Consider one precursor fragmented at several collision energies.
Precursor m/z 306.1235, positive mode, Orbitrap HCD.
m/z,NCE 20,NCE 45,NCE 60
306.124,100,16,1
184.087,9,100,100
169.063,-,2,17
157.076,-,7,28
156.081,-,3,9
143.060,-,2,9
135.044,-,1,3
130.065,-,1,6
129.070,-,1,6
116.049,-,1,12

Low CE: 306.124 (C18H16N3O2+) most intense. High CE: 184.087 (C11H10N3+) most intense.
Question: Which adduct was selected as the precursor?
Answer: [M+H]+
Question: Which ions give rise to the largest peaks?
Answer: 184.087 C11H10N3+; 169.063 C10H7N3+; 157.076 C10H9N2+; 116.049 C8H6N+
Question: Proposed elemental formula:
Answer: C18H15N3O2
Question: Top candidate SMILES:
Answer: Cc1cc2n(n1)C(c1ccc3c(c1)OCO3)Nc1ccccc1-2
